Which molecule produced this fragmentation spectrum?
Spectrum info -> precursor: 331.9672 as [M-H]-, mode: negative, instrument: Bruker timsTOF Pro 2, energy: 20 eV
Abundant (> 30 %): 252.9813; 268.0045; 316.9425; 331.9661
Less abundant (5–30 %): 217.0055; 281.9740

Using [M-H]-, the arithmetic 331.9672 + 1.0073 gives 332.9745 Da for M.
Q: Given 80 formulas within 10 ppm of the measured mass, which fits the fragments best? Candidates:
C8H12ClNO7S2 +0.3 ppm, 97%
C11H9Cl2N3O3S +0.9 ppm, 97%
C10H9ClN3O4PS +1.5 ppm, 97%
Equal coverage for C11H9Cl2N3O3S and C8H12ClNO7S2 in the MS/MS; the formula we report is C11H9Cl2N3O3S (+0.9 ppm, RDBE 8).
Reading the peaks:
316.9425 C10H5Cl2N3O3S-, loss of a methyl radical (CH3)
281.9740 C10H5ClN3O3S-, loss of CH3Cl
Cleavage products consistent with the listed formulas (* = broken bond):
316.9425 *Oc1cnc(NS(=O)(=O)c2cccc(Cl)c2Cl)nc1
Everything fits 2,3-dichloro-N-(5-methoxypyrimidin-2-yl)benzene-1-sulfonamide, C11H9Cl2N3O3S, SMILES COc1cnc(NS(=O)(=O)c2cccc(Cl)c2Cl)nc1.
